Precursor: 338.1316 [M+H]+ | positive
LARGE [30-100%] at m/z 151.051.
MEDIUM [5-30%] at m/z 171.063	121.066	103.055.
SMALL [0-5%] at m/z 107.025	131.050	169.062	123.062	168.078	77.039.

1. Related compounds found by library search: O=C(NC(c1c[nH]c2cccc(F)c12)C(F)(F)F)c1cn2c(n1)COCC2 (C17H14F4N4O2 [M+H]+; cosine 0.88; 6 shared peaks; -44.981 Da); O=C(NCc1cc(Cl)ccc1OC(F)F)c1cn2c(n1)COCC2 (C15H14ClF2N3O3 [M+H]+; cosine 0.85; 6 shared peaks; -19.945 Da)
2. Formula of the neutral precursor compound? C16H17F2N3O3
3. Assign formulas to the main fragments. 171.063 C9H9F2O+
4. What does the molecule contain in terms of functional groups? amide; benzene ring; imidazole
5. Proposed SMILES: CC(NC(=O)c1cn2c(n1)COCC2)c1cccc(OC(F)F)c1
6. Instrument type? Bruker timsTOF Pro 2
7. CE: 40 eV
8. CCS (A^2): 180.6
